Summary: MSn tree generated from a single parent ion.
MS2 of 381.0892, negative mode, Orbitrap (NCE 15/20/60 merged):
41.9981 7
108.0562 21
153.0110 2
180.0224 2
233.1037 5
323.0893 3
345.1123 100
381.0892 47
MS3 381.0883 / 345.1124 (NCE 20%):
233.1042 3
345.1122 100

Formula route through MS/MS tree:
C17H19Cl2N4O2-, minus ClH gives C17H18ClN4O2-
adduct: [M+Cl]-
formula: C17H19ClN4O2
smiles: c1cc(Cl)ccc1C(=O)NC1CCOCC1Nc1ccnc(C)n1
